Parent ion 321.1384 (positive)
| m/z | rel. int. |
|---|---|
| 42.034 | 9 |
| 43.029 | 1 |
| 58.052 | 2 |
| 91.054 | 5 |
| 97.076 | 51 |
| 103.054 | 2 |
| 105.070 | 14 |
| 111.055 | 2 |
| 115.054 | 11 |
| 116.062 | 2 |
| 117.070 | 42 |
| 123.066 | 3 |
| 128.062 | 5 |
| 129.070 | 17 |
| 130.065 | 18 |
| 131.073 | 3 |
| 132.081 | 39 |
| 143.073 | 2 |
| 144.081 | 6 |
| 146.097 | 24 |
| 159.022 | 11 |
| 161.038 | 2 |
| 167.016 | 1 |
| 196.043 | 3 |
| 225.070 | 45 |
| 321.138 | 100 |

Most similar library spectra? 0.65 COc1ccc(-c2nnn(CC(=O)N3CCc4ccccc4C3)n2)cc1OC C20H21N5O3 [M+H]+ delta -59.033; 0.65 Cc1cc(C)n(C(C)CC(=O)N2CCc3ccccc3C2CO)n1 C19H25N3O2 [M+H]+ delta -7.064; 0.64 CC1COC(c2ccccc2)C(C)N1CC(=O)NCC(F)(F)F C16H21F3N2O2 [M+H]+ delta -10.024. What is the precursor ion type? [M+H]+. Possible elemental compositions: C16H26Cl2O2 (+0.4 ppm), C9H19F3N4O5 (+1.2 ppm), C15H20N4O2S (+1.3 ppm), C10H15F3N8O (-3.0 ppm), C10H21ClN8S (+4.0 ppm); 22 CHNOPSFCl formulas within 5 ppm. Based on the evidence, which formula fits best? C15H20N4O2S. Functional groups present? secondary amine, sulfonamide, benzene ring, pyrazole. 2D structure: Cc1nn(C)cc1S(=O)(=O)NCC1Cc2ccccc2CN1. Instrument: Orbitrap ID-X. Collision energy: stepped or merged NCE 15/20/60.
